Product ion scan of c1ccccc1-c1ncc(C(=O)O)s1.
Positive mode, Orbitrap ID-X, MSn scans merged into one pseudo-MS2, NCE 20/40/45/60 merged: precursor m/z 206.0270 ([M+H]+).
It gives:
206.0269 [1.00] [C10H8NO2S+] 162.0372 [0.64] [C9H8NS+] 58.9949 [0.60] 121.0106 [0.20] 104.0494 [0.07] 95.0491 [0.06] 160.0215 [0.04] [C9H6NS+] 57.9871 [0.04]
